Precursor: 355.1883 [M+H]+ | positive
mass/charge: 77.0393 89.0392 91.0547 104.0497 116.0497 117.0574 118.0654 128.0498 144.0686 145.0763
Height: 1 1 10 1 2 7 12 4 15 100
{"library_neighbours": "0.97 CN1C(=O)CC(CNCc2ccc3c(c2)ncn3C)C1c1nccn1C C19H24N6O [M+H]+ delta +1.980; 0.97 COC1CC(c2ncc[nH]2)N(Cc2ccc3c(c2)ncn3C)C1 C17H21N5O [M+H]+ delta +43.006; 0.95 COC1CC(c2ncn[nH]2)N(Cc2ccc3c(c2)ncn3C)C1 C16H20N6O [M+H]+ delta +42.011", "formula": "C18H22N6O2", "fragments": "145.0763 C9H9N2+; 144.0686 C9H8N2+; 128.0498 C9H6N+; 91.0547 C7H7+", "smiles": "CC(=O)NC1(c2nc(C)no2)CCN(Cc2ccc3c(c2)ncn3C)C1", "name": "N-[3-(3-methyl-1,2,4-oxadiazol-5-yl)-1-[(1-methyl-1H-1,3-benzodiazol-5-yl)methyl]pyrrolidin-3-yl]acetamide", "instrument": "Bruker timsTOF Pro 2", "collision_energy": "60 eV", "ccs": "189.3"}
